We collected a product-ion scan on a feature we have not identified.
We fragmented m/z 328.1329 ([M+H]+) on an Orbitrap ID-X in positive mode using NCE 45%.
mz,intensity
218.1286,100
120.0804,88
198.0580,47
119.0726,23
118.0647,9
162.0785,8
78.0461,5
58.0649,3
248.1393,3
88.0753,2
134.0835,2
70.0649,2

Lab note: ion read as [M+H]+, so M = 328.1329 - 1.0073 = 327.1256 Da.
Candidates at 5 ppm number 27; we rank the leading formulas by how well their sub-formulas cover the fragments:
C14H21N3O4S +1.1 ppm, 100%
C13H19FN5O2P -1.3 ppm, 100%
C12H15F2N7O2 +0.3 ppm, 99%
C15H14FN7O +3.8 ppm, 99%
C14H19ClFN5O -1.8 ppm, 83%
Result: C14H21N3O4S (+1.1 ppm, RDBE 6). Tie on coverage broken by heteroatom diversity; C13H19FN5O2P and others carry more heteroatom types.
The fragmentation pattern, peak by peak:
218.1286 C12H16N3O+, loss of C2H6O3S
198.0580 C9H12NO2S+, loss of C5H10N2O2
162.0785 C9H10N2O+, loss of C5H12NO3S
120.0804 C8H10N+, loss of C6H12N2O4S
119.0726 C8H9N+, loss of C6H13N2O4S
118.0647 C8H8N+, loss of C6H14N2O4S
78.0461 C6H6+, loss of C8H16N3O4S
Substructures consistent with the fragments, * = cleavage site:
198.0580 *Cc1cccc(N(C)S(C)(=O)=O)c1
162.0785 *C(=O)NCc1cccc(N(*)C)c1
120.0804 *Cc1cccc(N(*)C)c1
119.0726 *Cc1cccc(N(*)C)c1
Record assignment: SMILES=CN(c1cccc(CNC(=O)NC2(C)COC2)c1)S(C)(=O)=O; formula=C14H21N3O4S
